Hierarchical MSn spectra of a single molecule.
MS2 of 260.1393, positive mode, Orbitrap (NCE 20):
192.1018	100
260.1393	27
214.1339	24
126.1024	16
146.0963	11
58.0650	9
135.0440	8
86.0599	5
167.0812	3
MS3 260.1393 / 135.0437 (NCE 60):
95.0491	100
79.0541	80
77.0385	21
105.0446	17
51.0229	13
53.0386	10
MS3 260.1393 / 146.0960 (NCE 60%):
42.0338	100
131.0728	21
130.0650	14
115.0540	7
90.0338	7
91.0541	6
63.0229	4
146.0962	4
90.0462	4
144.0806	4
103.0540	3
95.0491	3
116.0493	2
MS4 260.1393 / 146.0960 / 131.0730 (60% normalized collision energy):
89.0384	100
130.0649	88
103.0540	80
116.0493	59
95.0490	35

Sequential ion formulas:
C14H18N3O2+, minus C6H11N3 gives C8H7O2+
C14H18N3O2+, minus C4H6N2O2 gives C10H12N+, minus CH3 gives C9H9N+
Q: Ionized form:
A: [M+H]+
Q: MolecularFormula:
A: C14H17N3O2
Q: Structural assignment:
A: CN(CCn1cccn1)C(C(=O)O)c1ccccc1
